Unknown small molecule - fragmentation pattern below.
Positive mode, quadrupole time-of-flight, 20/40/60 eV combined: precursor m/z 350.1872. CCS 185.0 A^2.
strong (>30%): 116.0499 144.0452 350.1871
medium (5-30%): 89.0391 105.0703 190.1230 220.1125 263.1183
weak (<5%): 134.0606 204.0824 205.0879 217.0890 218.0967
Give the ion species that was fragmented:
[M+H]+
Top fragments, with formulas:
263.1183 C17H15N2O+; 190.1230 C12H16NO+; 144.0452 C9H6NO+; 116.0499 C8H6N+; 105.0703 C8H9+
Fragment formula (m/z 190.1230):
C12H16NO+
m/z 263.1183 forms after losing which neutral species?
C4H9NO
Which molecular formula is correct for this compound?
C21H23N3O2
Degrees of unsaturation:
12
Notes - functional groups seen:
amide; alcohol; tertiary amine; benzene ring; indole; pyrrolidine
Annotated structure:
O=C(NCc1ccccc1CN1CCC(O)C1)c1cccc2[nH]ccc12
Molecule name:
N-({2-[(3-hydroxypyrrolidin-1-yl)methyl]phenyl}methyl)-1H-indole-4-carboxamide
